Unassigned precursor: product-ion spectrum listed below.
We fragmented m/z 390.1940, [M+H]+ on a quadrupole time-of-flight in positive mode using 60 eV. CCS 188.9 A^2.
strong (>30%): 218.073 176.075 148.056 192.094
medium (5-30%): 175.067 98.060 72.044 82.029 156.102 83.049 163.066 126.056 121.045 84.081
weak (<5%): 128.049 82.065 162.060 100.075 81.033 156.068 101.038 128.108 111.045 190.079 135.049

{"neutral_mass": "389.1863", "precursor_ion": "C19H25FN5O3+", "formula": "C19H24FN5O3", "smiles": "CN(C)C(=O)C1CCC(CNC(=O)NCc2ccc(-n3ccnc3)c(F)c2)O1"}
